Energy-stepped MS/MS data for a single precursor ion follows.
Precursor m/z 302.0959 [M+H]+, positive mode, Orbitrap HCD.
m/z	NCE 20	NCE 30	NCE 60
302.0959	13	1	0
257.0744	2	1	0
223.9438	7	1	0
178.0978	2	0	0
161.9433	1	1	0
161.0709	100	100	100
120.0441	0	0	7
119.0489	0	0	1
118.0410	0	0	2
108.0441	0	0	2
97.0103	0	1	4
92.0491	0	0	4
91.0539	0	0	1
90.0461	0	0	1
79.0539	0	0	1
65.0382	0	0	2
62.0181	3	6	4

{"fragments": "161.0709 C9H9N2O+", "formula": "C15H15N3O2S", "smiles": "Cn1nc(CNC(=O)Cc2cccs2)cc1-c1ccco1"}
